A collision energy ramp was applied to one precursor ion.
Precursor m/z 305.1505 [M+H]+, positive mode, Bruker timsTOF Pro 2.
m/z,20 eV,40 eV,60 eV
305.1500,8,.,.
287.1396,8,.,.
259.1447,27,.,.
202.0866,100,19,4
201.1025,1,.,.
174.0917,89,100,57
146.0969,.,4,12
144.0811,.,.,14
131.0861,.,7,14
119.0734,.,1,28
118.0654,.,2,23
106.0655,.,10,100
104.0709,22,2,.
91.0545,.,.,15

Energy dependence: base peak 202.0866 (C12H12NO2+) at low CE -> 106.0655 (C7H8N+) at high CE.
Question: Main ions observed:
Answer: 259.1447 C15H19N2O2+; 202.0866 C12H12NO2+; 174.0917 C11H12NO+; 146.0969 C10H12N+; 144.0811 C10H10N+; 131.0861 C10H11+; 119.0734 C8H9N+; 118.0654 C8H8N+
Question: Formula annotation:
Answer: C16H20N2O4
Question: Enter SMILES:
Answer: OC(=O)C(C)(C)NC(=O)Cc1ccc(N2CCCC2=O)cc1
